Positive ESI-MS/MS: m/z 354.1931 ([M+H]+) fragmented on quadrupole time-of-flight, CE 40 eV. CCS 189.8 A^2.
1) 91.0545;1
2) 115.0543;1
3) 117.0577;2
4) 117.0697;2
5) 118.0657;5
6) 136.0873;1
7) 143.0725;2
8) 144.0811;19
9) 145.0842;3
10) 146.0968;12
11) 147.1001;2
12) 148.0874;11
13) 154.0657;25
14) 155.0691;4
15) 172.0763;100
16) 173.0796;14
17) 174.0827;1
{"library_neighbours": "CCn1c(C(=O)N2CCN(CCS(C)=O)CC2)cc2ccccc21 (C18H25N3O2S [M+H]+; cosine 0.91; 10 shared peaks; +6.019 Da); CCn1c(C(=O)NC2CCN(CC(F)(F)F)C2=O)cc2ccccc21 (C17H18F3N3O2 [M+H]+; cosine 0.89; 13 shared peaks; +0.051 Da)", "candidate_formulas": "C11H25ClFN9O (+1.0 ppm), C19H23N5O2 (+1.8 ppm), C15H31NO6S (-3.9 ppm), C12H28N5O5P (+8.5 ppm), C16H24F5N3 (-9.1 ppm); 35 CHNOPSFCl formulas within 10 ppm", "formula": "C19H23N5O2", "fragments": "172.0763 C11H10NO+; 154.0657 C11H8N+; 148.0874 C8H10N3+; 146.0968 C10H12N+; 144.0811 C10H10N+; 118.0657 C8H8N+", "smiles": "CCn1c(C(=O)NCC2CC(c3nnc[nH]3)CC2O)cc2ccccc21"}
